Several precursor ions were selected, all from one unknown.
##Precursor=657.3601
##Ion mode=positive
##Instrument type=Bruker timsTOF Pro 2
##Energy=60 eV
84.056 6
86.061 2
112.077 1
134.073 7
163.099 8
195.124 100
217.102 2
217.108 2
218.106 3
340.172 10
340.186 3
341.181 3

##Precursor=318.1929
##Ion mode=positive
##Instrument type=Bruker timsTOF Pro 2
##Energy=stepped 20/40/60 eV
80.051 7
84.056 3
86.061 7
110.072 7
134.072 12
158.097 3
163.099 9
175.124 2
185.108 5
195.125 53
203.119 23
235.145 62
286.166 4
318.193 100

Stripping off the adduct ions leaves 317.1854 from 657.3601 as [2M+Na]+; 317.1856 from 318.1929 as [M+H]+.
FORMULA	C16H23N5O2
FRAGMENTS	from the [2M+Na]+ precursor, 195.124 C9H15N4O+, 163.099 C8H11N4+, 134.073 C7H8N3+, 84.056 C3H6N3+
SMILES	COC1CC(c2nc(C)n[nH]2)N(Cc2noc3c2CCCC3)C1
